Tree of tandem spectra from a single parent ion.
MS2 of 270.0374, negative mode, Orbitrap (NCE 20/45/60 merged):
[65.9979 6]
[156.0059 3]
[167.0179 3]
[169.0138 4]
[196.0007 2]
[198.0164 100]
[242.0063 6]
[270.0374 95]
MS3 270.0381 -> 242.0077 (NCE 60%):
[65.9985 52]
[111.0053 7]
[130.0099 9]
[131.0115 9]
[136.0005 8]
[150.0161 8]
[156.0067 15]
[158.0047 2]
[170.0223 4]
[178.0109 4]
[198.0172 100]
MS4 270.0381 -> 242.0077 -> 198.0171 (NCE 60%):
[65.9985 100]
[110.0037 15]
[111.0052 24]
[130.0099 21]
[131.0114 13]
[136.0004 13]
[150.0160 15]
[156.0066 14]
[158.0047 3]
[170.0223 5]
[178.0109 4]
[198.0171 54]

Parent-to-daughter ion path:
C12H7F3NO3- -(C2H4)-> C10H3F3NO3- -(CO2)-> C9H3F3NO-
Q: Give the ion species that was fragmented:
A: [M-H]-
Q: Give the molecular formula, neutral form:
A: C12H8F3NO3
Q: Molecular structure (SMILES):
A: C(C)OC(=O)c1c[nH]c2c(F)c(F)c(F)cc2c1=O
